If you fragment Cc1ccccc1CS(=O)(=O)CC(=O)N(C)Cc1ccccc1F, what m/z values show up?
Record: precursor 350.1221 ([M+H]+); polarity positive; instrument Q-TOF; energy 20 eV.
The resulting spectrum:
105.070 1.00 [C8H9+]
109.045 0.13 [C7H6F+]
213.108 0.31
286.160 0.08
350.123 0.04 [C18H21FNO3S+]
Ion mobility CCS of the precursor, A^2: 173.6
